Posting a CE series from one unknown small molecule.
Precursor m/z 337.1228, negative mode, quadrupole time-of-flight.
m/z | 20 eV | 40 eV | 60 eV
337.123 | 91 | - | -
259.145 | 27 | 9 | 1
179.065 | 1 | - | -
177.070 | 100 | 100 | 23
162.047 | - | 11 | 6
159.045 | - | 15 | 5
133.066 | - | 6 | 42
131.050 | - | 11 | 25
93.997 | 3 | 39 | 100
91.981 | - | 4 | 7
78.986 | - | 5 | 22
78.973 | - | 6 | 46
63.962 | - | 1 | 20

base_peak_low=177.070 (C6H13N2O2S-); base_peak_high=93.997 (CH4NO2S-)
ADDUCT: [M-H-H2O]-
FRAGMENTS: 177.070 C6H13N2O2S-, 162.047 C5H10N2O2S-, 159.045 C10H7O2-, 133.066 C9H9O-, 131.050 C9H7O-, 93.997 CH4NO2S-, 78.986 CH3O2S-, 78.973 HNO2S-
FORMULA: C16H24N2O5S
SMILES: C(=O)(OC)c1ccc(CN(C)S(=O)(=O)N2CC(C)OC(C)C2)cc1
